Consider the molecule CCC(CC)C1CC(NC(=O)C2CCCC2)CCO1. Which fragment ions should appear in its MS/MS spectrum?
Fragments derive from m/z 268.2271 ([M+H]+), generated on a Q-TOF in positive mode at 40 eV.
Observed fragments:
+++ (over 30%): 69.070 [C5H9+] 81.070 [C6H9+] 95.086 [C7H11+] 114.092 [C6H12NO+]
++ (5 to 30%): 67.055 [C5H7+] 71.050 [C4H7O+] 74.060 [C3H8NO+] 79.055 [C6H7+] 93.070 [C7H9+] 97.065 [C6H9O+] 109.102 [C8H13+] 126.128 [C8H16N+] 137.133 [C10H17+] 172.170 [C10H22NO+]
+ (up to 5%): 77.039 [C6H5+] 83.085 [C6H11+] 91.054 154.160 [C10H20N+]
